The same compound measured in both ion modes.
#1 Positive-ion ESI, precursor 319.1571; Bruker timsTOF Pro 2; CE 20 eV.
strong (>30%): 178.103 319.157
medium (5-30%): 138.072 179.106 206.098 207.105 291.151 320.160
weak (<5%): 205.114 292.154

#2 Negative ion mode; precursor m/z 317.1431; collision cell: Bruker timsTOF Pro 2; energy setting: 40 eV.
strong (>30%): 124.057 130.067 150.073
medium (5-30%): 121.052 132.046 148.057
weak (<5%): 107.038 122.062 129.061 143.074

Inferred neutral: 318.1498 from 319.1571 as [M+H]+, 318.1504 from 317.1431 as [M-H]-
What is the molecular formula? C16H19FN4O2
Product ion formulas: from the [M+H]+ precursor, 206.098 C12H13FNO+; 178.103 C11H13FN+; 138.072 C8H9FN+
Structure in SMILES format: Cc1ccc(F)c(N2CCCC(n3cc(CCO)nn3)C2=O)c1
